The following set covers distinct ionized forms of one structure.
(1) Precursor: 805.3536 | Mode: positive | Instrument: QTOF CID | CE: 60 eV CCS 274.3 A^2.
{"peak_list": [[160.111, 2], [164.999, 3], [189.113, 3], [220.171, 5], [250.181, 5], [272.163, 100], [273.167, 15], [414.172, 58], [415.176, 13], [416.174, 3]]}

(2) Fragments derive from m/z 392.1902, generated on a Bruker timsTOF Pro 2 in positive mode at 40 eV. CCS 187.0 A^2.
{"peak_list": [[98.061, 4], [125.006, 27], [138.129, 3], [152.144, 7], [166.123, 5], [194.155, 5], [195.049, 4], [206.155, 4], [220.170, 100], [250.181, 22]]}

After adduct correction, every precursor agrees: 391.1822 from 805.3536 as [2M+Na]+, 391.1829 from 392.1902 as [M+H]+.
Formula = C21H29NO4S
Fragments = from the [M+H]+ precursor, 250.181 C15H24NO2+, 220.170 C14H22NO+, 166.123 C10H16NO+, 152.144 C10H18N+, 125.006 C6H5OS+
Smiles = O=C(N1CCCC2(CCCC2)C1)C1(S(=O)(=O)c2ccccc2)CCOCC1
Name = 7-[4-(benzenesulfonyl)oxane-4-carbonyl]-7-azaspiro[4.5]decane
